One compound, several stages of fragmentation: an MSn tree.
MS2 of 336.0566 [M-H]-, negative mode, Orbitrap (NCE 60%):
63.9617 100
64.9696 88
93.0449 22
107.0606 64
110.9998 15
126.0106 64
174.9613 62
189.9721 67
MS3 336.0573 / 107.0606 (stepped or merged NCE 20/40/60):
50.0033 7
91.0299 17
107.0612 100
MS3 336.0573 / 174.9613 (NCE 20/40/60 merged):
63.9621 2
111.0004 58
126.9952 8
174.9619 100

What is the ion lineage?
C15H15ClN3O2S-, minus C9H8ClNO2S gives C6H7N2-
Q: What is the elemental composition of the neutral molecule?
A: C15H16ClN3O2S
Q: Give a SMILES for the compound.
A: O=S(=O)(NC1CCN(c2ccccn2)C1)c1cccc(Cl)c1
